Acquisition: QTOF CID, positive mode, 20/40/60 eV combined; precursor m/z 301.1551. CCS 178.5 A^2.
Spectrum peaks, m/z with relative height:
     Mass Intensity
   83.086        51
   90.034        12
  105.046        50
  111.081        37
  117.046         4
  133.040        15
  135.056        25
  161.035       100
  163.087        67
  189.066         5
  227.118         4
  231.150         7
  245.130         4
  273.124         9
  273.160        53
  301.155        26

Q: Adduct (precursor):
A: [M+H-H2O]+
Q: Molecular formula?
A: C17H22N2O4
Q: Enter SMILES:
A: CCOc1ccc(C#N)cc1NC(=O)CC(CC)(CC)C(=O)O
